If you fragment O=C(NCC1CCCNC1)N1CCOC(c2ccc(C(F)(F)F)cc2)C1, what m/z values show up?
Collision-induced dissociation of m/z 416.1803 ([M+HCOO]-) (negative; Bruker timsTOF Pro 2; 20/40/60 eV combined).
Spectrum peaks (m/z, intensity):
        MZ  Abundance
---------------------
   145.025          5
   166.043          3
   174.028         12
   187.038        100
   188.047          4
   230.078         52
   370.175         35
   416.180          6
Collision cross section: 211.6
